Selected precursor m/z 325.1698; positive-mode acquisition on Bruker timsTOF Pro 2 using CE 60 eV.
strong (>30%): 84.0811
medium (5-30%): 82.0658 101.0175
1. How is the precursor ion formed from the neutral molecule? [M+H]+
2. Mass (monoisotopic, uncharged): 324.1620
3. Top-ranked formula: C15H24N4O2S
4. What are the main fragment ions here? 101.0175 C3H5N2S+, 84.0811 C5H10N+, 82.0658 C5H8N+
5. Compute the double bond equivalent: 6
6. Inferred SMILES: CC(C)CC(NC(=O)C1CCCN1C)C(=O)Nc1nccs1
